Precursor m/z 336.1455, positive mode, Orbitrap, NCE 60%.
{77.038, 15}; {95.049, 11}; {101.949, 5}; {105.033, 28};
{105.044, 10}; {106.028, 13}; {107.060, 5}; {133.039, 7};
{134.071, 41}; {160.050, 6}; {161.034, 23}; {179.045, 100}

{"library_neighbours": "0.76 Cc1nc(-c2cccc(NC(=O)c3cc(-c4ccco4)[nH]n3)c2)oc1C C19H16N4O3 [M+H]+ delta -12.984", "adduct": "[M+H]+", "candidate_formulas": "C18H17N5O2 (0.0 ppm), C10H19ClFN9O (-0.9 ppm), C11H22F4N3O2P (-1.1 ppm), C18H25NOS2 (+1.4 ppm), C10H21N7O4S (+1.9 ppm); 24 CHNOPSFCl formulas within 5 ppm", "formula": "C18H17N5O2", "fragments": "161.034 C8H5N2O2+; 134.071 C7H8N3+; 133.039 C7H5N2O+; 105.044 C6H5N2+; 77.038 C6H5+", "diagnostic_ions": "77.038 = phenyl", "name": "5-(furan-2-yl)-N-[1-(propan-2-yl)-1H-indazol-6-yl]-1H-pyrazole-3-carboxamide", "smiles": "c1cc(NC(=O)c2cc(-c3ccco3)[nH]n2)cc2c1cnn2C(C)C"}
